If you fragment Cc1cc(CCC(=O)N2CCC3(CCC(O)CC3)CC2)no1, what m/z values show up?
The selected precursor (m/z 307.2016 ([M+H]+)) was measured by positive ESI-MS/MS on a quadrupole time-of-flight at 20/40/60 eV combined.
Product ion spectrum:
            mass    INTENSITY [%]       assignment
==================================================
         110.061               14          C6H8NO+
         138.056               90         C7H8NO2+
         170.155               22        C10H20NO+
         307.202              100      C17H27N2O3+
CCS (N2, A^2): 177.1
